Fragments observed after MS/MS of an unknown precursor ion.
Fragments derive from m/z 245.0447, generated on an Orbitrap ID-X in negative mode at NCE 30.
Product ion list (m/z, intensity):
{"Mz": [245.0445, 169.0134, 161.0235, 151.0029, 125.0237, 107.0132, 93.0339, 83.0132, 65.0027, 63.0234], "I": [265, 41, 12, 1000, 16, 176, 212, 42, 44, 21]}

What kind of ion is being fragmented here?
[M-H]-
Give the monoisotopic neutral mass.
246.0528
Precursor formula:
C13H9O5-
Assign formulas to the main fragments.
151.0029 C7H3O4-, 107.0132 C6H3O2-, 93.0339 C6H5O-
m/z 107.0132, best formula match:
C6H3O2-
The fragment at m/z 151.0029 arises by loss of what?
C6H6O
Which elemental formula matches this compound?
C13H10O5
From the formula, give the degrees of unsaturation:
9
Class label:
Benzenoids / Benzene and substituted derivatives
Biosynthetic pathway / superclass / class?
Polyketides > Phloroglucinols > Acyl phloroglucinols
Which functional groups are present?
ketone, phenol, benzene ring
Putative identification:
iriflophenone
Structure, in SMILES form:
O=C(c1ccc(O)cc1)c1c(O)cc(O)cc1O
Name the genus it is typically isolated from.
Iris
